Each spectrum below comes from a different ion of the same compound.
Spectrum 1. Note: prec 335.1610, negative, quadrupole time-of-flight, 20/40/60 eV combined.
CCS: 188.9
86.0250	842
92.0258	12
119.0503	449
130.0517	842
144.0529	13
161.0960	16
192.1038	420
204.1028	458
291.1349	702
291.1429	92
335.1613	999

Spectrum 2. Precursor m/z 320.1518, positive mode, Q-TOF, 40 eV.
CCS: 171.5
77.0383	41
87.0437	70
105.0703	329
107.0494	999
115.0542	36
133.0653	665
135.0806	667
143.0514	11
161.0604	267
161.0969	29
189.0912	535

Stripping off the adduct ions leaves 336.1683 from 335.1610 as [M-H]-, 336.1711 from 320.1518 as [M+H-NH3]+.
- From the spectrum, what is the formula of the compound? C17H24N2O5
- Assign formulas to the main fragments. from the [M+H-NH3]+ precursor, 189.0912 C12H13O2+, 135.0806 C9H11O+, 133.0653 C9H9O+, 107.0494 C7H7O+, 105.0703 C8H9+
- Candidate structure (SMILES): CCOc1ccc(CC(CNC(=O)C2COCCO2)C(N)=O)cc1
- Identity: 3-[(1,4-dioxan-2-yl)formamido]-2-[(4-ethoxyphenyl)methyl]propanamide
